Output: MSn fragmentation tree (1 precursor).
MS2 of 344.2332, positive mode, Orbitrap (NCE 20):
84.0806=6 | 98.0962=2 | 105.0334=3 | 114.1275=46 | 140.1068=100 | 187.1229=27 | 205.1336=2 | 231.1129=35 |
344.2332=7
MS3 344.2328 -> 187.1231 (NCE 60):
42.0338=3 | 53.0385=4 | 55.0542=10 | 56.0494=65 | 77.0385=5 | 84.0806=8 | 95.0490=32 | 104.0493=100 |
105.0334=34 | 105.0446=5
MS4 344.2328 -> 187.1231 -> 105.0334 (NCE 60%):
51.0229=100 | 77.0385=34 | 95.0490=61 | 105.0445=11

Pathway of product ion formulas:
C20H30N3O2+ -(C8H15NO2)-> C12H15N2+
Q: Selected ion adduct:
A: [M+H]+
Q: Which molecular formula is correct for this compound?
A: C20H29N3O2
Q: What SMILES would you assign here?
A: N1(C(=O)c2ccccc2)CCC(NC(=O)N2CCCC2C(C)C)CC1
